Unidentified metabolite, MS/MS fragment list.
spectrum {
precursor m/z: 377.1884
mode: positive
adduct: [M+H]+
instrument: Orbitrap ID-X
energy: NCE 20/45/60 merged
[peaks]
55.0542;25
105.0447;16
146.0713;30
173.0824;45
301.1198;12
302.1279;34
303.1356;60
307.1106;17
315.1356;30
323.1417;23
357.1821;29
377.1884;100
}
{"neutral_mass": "376.1812", "precursor_ion": "C21H22FN6+", "fragments": "315.1356 C18H15N6+; 303.1356 C17H15N6+; 302.1279 C17H14N6+; 173.0824 C9H9N4+; 146.0713 C8H8N3+", "formula": "C21H21FN6", "rdbe": "14", "groups": "aniline nitrogen, benzene ring, pyridine, imidazole, aryl fluoride", "smiles": "Cc1c(F)c(Nc2ccc(-c3cn(C)cn3)cn2)cc2c1ncn2CC1CC1"}
